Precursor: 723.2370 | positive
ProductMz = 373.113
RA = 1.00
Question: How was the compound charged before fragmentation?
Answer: [2M+Na]+
Question: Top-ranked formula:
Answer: C16H22N4OS2
Question: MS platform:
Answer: Bruker timsTOF Pro 2
Question: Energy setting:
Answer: 20 eV
Question: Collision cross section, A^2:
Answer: 260.7
